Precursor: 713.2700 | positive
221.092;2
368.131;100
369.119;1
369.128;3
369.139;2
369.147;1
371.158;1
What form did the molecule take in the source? [2M+Na]+. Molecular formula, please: C17H17F2N5O. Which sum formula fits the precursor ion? C34H34F4N10NaO2+. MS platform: Bruker timsTOF Pro 2. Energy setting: 40 eV. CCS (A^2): 258.3.
